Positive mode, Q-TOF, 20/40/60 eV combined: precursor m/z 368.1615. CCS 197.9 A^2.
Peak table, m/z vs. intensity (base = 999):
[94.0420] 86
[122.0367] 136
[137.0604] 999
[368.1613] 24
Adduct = [M+H]+
Formula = C20H21N3O4
Smiles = COc1ccc(CN2CCOC(c3noc(-c4ccccc4)n3)C2)cc1O
